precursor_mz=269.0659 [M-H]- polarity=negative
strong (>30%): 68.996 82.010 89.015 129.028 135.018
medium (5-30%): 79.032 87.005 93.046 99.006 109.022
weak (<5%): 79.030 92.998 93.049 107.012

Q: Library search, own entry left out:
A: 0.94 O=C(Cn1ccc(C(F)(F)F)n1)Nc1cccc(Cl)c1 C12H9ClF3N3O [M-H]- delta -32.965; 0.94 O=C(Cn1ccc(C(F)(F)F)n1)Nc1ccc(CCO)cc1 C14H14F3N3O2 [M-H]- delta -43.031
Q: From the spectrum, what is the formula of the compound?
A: C11H9F3N4O
Q: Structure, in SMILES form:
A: O=C(Cn1ccc(C(F)(F)F)n1)Nc1cccnc1
Q: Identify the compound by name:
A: N-(pyridin-3-yl)-2-[3-(trifluoromethyl)-1H-pyrazol-1-yl]acetamide
Q: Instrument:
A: Bruker timsTOF Pro 2
Q: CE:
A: 60 eV
Q: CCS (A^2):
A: 154.8
